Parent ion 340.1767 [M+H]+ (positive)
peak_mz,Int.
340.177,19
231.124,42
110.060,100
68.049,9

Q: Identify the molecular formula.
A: C18H21N5O2
Q: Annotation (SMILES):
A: Cc1noc(C)c1CN1CCCC(c2nc(-c3ccncc3)no2)C1
Q: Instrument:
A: Orbitrap ID-X
Q: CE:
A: NCE 20
